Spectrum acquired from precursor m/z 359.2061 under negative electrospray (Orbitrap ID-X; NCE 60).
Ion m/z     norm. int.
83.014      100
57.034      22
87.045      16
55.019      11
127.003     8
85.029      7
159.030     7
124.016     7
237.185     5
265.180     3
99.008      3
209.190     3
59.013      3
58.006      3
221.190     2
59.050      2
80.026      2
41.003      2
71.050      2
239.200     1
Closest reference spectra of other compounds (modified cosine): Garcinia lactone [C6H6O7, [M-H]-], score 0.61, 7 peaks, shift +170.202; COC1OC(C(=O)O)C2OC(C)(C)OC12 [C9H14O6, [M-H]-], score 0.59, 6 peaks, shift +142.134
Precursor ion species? [M-H]-
Assigned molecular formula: C18H32O7
Precursor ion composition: C18H31O7-
Product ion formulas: 127.003 C5H3O4-; 87.045 C4H7O2-; 83.014 C4H3O2-; 57.034 C3H5O-; 55.019 C3H3O-
Candidate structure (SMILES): CCCCCCCCCCC(C(=O)O)C(O)(CCC(=O)OC)C(=O)O
Putative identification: (2S,3S)-3-decyl-2-hydroxy-2-(3-methoxy-3-oxopropyl)butanedioic acid
